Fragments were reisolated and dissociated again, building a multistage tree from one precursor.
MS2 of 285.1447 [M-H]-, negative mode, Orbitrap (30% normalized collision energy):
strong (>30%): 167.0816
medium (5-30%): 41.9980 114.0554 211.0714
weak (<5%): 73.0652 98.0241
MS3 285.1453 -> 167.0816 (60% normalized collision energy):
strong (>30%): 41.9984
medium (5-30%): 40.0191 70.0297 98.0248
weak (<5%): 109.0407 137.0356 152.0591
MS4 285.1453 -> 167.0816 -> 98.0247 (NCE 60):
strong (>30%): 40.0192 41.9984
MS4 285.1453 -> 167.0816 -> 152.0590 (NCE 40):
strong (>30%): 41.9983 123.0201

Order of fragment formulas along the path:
C13H21N2O5- -(C5H10O3)-> C8H11N2O2- -(C4H7N)-> C4H4NO2-
C13H21N2O5- -(C5H10O3)-> C8H11N2O2- -(CH3)-> C7H8N2O2-
Elemental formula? C13H22N2O5. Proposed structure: CC(NC(=O)OC(C)(C)C)C(=O)N1CCCC1C(=O)O. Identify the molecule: Boc-ala-pro-oh.
